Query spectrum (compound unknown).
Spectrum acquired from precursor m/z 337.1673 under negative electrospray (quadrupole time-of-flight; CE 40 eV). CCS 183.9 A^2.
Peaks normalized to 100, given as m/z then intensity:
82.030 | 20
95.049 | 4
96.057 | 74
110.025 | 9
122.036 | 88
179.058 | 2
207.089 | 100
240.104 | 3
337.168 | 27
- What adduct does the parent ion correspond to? [M-H]-
- Which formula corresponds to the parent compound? C19H22N4O2
- Translate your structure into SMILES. Cc1cnn(C2CCCc3ccccc32)c1NC(=O)C1CCC(=O)N1
- Any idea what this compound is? N-[4-methyl-1-(1,2,3,4-tetrahydronaphthalen-1-yl)-1H-pyrazol-5-yl]-5-oxopyrrolidine-2-carboxamide
